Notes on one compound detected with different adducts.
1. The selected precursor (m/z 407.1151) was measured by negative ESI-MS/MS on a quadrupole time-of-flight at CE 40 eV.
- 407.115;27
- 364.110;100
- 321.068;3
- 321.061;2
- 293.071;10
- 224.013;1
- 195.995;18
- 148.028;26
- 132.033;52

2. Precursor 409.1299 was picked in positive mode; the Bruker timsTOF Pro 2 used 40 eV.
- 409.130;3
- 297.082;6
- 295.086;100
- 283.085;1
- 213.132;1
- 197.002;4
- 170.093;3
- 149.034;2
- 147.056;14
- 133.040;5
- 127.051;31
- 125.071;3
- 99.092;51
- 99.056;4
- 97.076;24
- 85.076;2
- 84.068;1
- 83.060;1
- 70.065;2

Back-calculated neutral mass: 408.1224 from 407.1151 as [M-H]-, 408.1226 from 409.1299 as [M+H]+.
Question: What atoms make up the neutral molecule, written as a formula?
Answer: C16H20N6O5S
Question: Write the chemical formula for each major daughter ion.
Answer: from the [M+H]+ precursor, 295.086 C12H15N4O3S+, 147.056 C8H7N2O+, 127.051 C5H7N2O2+, 99.092 C5H11N2+, 97.076 C5H9N2+
Question: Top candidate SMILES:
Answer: O=C(CN1CCN(S(=O)(=O)c2ccc3[nH]c(=O)[nH]c3c2)CC1)N1CCNC1=O
